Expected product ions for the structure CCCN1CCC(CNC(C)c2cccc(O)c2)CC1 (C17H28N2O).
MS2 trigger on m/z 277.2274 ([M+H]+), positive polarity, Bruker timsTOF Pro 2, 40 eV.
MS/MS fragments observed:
77.040 87
91.055 97
93.071 103
98.098 135
103.055 140
121.066 521
140.144 999
